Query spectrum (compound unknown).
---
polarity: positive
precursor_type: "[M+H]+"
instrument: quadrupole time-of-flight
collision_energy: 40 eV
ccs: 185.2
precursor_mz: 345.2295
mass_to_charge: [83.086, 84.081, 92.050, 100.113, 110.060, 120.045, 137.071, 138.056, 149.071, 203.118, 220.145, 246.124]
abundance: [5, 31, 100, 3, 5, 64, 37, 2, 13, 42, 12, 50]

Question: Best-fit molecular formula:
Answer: C19H28N4O2
Question: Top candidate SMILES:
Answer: Cc1cccc(C(=O)N2CCC(NC(=O)NC3CCCCC3)CC2)n1
